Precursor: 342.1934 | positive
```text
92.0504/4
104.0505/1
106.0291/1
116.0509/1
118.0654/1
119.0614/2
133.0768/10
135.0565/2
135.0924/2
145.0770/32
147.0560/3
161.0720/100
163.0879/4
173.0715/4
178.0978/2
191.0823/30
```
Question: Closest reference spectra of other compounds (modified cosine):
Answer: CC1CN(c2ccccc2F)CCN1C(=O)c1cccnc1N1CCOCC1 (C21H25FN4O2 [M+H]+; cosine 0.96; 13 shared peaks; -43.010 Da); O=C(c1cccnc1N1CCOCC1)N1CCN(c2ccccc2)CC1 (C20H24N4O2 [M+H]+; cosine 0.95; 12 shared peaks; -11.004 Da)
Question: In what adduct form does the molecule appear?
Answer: [M+NH4]+
Question: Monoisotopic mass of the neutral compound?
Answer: 324.1586
Question: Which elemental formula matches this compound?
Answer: C18H20N4O2
Question: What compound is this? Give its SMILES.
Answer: CC(C)Oc1ccc(C(=O)N(CCC#N)Cc2ccccn2)cn1
Question: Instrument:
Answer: Bruker timsTOF Pro 2
Question: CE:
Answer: 40 eV
Question: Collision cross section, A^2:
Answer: 172.8
